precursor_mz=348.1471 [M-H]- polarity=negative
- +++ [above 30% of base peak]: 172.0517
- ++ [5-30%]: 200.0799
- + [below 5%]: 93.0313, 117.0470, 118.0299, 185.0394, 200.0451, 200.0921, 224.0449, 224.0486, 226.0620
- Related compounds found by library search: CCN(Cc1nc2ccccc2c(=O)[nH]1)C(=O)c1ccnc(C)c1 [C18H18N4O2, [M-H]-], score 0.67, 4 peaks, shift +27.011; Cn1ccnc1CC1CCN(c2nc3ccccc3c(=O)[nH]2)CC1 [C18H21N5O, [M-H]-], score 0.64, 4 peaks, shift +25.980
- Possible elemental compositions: C16H28FNO2S2 (-0.5 ppm), C19H19N5O2 (+1.4 ppm), C10H25ClFN5O5 (+4.4 ppm); 54 CHNOPSFCl formulas within 10 ppm
- Formula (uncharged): C19H19N5O2
- Translate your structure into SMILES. C#CCCC1(CCC(=O)Nc2ccc3nc4n(c(=O)c3c2)CCC4)N=N1
- MS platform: Bruker timsTOF Pro 2
- Energy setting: 60 eV
- CCS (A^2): 191.1
